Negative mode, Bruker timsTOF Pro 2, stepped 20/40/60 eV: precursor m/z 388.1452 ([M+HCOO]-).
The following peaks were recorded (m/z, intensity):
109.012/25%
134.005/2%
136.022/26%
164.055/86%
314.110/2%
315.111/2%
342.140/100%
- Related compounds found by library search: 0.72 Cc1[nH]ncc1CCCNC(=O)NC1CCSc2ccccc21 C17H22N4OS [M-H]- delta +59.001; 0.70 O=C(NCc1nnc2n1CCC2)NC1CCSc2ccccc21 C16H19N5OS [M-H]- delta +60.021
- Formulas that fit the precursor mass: C18H27Cl2NO (+0.1 ppm), C17H21N5OS (+0.9 ppm), C10H26N5O4PS (+7.8 ppm); 50 CHNOPSFCl formulas within 10 ppm
- Best-fit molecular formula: C17H21N5OS
- What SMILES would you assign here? O=C(NCc1nnc2n1CCCC2)NC1CCSc2ccccc21
